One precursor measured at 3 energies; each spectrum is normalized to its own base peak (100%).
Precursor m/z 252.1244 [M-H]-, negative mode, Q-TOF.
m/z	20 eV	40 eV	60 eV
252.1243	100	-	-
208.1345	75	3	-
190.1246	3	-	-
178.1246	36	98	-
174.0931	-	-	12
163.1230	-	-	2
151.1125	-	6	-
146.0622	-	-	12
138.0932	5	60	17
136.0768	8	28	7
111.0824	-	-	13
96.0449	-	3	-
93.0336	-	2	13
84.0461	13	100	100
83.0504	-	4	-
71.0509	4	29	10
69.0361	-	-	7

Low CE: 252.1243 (C13H18NO4-) most intense. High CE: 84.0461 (C4H6NO-) most intense.
Question: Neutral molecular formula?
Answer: C13H19NO4
Question: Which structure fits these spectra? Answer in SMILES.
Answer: C1CC2C(NC(=O)C3(C(=O)O)CC3)C(C)(C)C2O1
